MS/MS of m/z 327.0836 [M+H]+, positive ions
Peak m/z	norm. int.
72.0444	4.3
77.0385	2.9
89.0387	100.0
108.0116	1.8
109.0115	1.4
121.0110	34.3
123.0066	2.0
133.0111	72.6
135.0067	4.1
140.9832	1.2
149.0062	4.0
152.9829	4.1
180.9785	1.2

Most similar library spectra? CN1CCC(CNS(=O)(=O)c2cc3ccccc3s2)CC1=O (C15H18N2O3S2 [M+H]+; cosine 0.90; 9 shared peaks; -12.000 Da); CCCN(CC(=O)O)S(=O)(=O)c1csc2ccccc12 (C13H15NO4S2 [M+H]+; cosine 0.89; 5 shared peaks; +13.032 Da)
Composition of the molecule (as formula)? C14H18N2O3S2
Fragment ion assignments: 152.9829 C7H5S2+, 133.0111 C8H5S+, 72.0444 C3H6NO+
Do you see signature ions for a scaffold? 77.0385 = phenyl
Anyone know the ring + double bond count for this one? 7
Structural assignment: O=S(=O)(NC(CC)C(=O)N(C)C)c1cc2ccccc2s1
Instrument: Bruker timsTOF Pro 2
Collision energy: 60 eV
CCS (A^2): 171.7
